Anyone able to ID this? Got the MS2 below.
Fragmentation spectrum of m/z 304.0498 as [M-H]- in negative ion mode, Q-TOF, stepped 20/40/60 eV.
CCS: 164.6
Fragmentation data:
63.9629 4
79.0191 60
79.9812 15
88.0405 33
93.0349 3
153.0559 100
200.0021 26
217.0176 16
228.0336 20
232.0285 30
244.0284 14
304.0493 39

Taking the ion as [M-H]-, the neutral mass is 304.0498 + 1.0073 = 305.0571 Da.
Accurate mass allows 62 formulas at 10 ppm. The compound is C11H15NO7S (+0.5 ppm, 5 rings plus double bonds).
Reading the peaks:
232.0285 C8H10NO5S-, loss of C3H4O2
228.0336 C9H10NO4S-, loss of C2H4O3
200.0021 C7H6NO4S-, loss of C4H8O3
153.0559 C8H9O3-, loss of C3H5NO4S
88.0405 C3H6NO2-, loss of C8H8O5S
The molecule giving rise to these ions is COC(=O)c1c(C)oc(C)c1S(=O)(=O)NC(C)C(=O)O (C11H15NO7S).
